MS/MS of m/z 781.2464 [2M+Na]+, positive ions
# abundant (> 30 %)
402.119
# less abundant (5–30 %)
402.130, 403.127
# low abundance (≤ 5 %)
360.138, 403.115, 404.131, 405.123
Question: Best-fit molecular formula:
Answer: C19H17N5O4
Question: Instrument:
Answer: Bruker timsTOF Pro 2
Question: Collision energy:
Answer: 20 eV
Question: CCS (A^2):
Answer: 286.3
